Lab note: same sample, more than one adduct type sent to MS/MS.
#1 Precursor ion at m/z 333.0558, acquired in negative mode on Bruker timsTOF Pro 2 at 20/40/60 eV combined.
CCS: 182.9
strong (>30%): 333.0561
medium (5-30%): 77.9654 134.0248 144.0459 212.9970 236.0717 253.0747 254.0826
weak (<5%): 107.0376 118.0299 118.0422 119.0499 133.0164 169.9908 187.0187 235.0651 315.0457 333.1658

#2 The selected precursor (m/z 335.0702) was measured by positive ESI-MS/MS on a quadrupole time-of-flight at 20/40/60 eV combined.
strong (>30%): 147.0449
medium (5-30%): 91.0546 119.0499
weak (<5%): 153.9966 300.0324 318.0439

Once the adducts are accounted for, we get 334.0631 from 333.0558 as [M-H]-, 334.0629 from 335.0702 as [M+H]+.
formula	C15H14N2O5S
fragments	from the [M-H]- precursor, 254.0826 C15H12NO3-; 253.0747 C15H11NO3-; 236.0717 C15H10NO2-; 134.0248 C7H4NO2-; 77.9654 NO2S-
smiles	NS(=O)(=O)c1ccc(O)c(NC(=O)c2ccc3c(c2)CCO3)c1
name	N-(2-hydroxy-5-sulfamoylphenyl)-2,3-dihydro-1-benzofuran-5-carboxamide
